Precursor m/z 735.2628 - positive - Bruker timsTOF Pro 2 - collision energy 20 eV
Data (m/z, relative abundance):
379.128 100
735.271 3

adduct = [2M+Na]+
formula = C19H20N2O5
precursor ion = C38H40N4NaO10+
rdbe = 11
